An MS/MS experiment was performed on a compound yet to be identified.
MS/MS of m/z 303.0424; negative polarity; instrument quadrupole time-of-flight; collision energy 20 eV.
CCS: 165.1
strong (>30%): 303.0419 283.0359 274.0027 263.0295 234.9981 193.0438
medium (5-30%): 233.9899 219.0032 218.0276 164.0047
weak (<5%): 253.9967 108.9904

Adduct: [M-H]-
Precursor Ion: C12H10F3N2O2S-
Fragments: 263.0295 C12H8FN2O2S-, 234.9981 C10H4FN2O2S-, 193.0438 C9H9N2OS-
Formula: C12H11F3N2O2S
Groups: amide; benzene ring; thiazole; trifluoromethyl
Smiles: CCOc1ccc2nc(NC(=O)CC(F)(F)F)sc2c1
